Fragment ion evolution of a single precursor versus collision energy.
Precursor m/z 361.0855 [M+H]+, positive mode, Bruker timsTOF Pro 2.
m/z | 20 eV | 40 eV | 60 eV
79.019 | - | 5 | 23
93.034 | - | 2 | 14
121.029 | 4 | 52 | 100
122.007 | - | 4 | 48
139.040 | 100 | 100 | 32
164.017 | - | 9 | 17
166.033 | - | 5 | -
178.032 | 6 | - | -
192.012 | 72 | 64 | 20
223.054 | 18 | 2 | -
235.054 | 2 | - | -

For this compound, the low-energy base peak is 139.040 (C7H7O3+) and the high-energy base peak is 121.029 (C7H5O2+).
{"fragments": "223.054 C10H11N2O2S+, 192.012 C9H6NO2S+, 164.017 C8H6NOS+, 139.040 C7H7O3+, 122.007 C6H4NS+, 121.029 C7H5O2+, 93.034 C6H5O+, 79.019 C5H3O+", "formula": "C17H16N2O5S", "smiles": "Cc1oc(CN(C)C(=O)c2ccc3c(c2)NC(=O)CS3)cc1C(=O)O"}
